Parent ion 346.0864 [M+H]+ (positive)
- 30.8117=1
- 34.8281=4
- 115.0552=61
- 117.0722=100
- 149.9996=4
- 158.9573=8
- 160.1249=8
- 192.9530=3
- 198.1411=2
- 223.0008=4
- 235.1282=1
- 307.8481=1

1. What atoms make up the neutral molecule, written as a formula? C16H15N3O4S
2. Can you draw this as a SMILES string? O=S(=O)(NCc1noc(-c2ccco2)n1)C1CC1c1ccccc1
3. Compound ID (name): rac-(1R,2S)-N-{[5-(furan-2-yl)-1,2,4-oxadiazol-3-yl]methyl}-2-phenylcyclopropane-1-sulfonamide
4. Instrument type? Bruker timsTOF Pro 2
5. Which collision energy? stepped 20/40/60 eV
6. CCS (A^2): 259.2
